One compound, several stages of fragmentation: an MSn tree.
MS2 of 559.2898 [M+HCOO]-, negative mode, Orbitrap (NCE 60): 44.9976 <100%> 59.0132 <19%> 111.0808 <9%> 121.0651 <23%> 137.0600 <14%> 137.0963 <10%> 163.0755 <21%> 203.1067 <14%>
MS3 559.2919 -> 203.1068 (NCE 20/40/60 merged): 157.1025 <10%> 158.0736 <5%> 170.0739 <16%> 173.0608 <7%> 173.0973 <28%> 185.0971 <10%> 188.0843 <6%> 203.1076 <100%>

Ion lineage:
C31H43O9- -(C18H28O7)-> C13H15O2-
Determine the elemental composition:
C30H42O7
Which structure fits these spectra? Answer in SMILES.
CC(C)(O)C=CC(=O)C(C)(O)C1C(O)CC2(C)C3CC=C4C(C=C(O)C(=O)C4(C)C)C3(C)C(=O)CC12C
Best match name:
Cucurbitacin I
